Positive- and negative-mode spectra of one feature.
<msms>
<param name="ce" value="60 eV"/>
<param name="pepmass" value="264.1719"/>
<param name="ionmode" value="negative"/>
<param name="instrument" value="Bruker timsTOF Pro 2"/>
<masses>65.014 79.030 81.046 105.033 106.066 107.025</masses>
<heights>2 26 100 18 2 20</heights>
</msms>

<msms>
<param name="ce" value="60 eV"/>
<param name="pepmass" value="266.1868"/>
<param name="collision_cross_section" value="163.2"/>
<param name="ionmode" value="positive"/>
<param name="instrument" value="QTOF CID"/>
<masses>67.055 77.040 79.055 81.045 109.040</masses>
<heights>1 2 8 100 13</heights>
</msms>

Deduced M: 265.1792 from 264.1719 as [M-H]-, 265.1795 from 266.1868 as [M+H]+.
Q: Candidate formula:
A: C14H23N3O2
Q: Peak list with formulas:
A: from the [M-H]- precursor, 107.025 C5H3N2O-; 81.046 C4H5N2-; 79.030 C4H3N2-
Q: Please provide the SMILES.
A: CC(CO)(NC(=O)Cc1ccn[nH]1)C1CCCCC1
